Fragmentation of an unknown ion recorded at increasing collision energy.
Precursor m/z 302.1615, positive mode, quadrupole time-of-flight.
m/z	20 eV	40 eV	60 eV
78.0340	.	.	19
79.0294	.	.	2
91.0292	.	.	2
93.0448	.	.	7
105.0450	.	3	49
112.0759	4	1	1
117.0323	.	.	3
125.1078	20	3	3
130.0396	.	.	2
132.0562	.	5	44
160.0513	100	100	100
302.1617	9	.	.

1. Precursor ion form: [M+H]+
2. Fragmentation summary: 160.0513 C8H6N3O+; 132.0562 C7H6N3+; 125.1078 C7H13N2+; 105.0450 C6H5N2+; 78.0340 C5H4N+
3. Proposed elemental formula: C15H19N5O2
4. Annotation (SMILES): C(CN1CCCC1=O)N(C)C(=O)c1cnn2ccc(C)nc12
